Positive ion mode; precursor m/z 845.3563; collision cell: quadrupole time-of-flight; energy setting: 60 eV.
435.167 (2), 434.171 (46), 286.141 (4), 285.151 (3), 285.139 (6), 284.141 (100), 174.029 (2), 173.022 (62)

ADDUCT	[2M+Na]+
FORMULA	C19H29N3O5S
GROUPS	amide, phenol, methoxy, sulfonamide, benzene ring, piperazine
SMILES	COc1ccc(C(=O)N2CCN(S(=O)(=O)N(C)C3CCCCC3)CC2)c(O)c1
